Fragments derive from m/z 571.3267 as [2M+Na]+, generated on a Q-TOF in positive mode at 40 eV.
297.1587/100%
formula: C16H22N2O2
